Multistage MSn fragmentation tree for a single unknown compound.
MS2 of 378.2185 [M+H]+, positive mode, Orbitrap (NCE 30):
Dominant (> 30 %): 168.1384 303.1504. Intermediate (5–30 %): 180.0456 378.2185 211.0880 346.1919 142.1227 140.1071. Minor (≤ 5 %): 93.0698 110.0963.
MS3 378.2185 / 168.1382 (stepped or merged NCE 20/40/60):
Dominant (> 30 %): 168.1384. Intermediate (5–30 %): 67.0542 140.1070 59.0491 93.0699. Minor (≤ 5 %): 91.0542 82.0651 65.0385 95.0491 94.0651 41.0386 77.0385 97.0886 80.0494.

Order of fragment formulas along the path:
C20H29FN3O3+, minus C10H11FN2O2 gives C10H18NO+
{"formula": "C20H28FN3O3", "smiles": "COCCN1C2CCC1CC(N(C)C(=O)c1ccc(NC(C)=O)c(F)c1)C2"}
